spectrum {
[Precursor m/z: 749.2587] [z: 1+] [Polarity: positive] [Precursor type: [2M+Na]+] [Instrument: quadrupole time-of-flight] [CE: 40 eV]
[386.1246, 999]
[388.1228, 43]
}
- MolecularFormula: C18H22ClN3O3
